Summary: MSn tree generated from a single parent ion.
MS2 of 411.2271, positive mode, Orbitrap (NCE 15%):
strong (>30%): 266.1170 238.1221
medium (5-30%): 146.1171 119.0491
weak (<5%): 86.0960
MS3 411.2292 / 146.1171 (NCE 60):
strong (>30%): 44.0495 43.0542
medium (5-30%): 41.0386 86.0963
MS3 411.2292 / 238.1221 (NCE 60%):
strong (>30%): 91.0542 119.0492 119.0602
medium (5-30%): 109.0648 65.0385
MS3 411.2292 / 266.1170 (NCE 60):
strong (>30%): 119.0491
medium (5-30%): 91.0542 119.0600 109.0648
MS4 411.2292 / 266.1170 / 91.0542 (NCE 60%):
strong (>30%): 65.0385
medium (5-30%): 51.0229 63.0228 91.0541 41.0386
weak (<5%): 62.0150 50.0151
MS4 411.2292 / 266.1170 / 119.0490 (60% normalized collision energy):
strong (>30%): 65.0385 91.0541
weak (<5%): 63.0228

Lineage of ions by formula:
C24H31N2O4+, minus C17H15NO2 gives C7H16NO2+
C24H31N2O4+, minus C8H15NO3 gives C16H16NO+
C24H31N2O4+, minus C7H15NO2 gives C17H16NO2+, minus C10H9NO2 gives C7H7+
C24H31N2O4+, minus C7H15NO2 gives C17H16NO2+, minus C9H9NO gives C8H7O+
1. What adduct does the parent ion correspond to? [M+H]+
2. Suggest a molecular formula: C24H30N2O4
3. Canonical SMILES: COC(=O)C(CC(C)C)NC(=O)C(Cc1ccccc1)NC(=O)c1ccc(C)cc1
